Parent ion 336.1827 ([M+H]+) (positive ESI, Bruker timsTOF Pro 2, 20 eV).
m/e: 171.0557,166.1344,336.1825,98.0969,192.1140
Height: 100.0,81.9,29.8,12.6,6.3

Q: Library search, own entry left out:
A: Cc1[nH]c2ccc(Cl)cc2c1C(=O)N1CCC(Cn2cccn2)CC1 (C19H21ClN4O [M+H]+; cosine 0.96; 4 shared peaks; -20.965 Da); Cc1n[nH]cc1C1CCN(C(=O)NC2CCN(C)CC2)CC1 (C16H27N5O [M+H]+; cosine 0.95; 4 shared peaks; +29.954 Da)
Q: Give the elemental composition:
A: C19H21N5O
Q: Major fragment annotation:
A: 171.0557 C10H7N2O+; 166.1344 C9H16N3+; 98.0969 C6H12N+
Q: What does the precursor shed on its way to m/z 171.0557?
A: C9H15N3
Q: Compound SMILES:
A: n1(CC2CCN(C(=O)c3c[nH]nc3-c3ccccc3)CC2)cccn1
